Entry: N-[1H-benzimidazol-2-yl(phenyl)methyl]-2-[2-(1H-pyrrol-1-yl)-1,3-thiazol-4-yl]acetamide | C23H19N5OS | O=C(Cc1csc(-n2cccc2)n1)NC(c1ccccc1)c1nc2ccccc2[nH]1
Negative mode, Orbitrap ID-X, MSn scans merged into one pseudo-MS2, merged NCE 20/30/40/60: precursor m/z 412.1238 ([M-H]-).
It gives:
**low, up to 5%** 57.9753 / 131.0484 / 412.1248 / 138.9964
**mid, 5 to 30%** 205.0762
**high, over 30%** 222.1028 / 206.0839 / 117.0454
